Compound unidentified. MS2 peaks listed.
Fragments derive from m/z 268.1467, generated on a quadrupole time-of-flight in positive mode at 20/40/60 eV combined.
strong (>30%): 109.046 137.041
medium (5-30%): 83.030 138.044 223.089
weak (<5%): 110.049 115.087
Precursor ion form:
[M+H]+
Which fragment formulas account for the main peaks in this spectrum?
223.089 C11H12FN2O2+; 137.041 C8H6FO+; 109.046 C7H6F+
Formula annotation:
C13H18FN3O2
In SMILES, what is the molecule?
Cc1cc(F)ccc1C(=O)NCCNC(=O)N(C)C
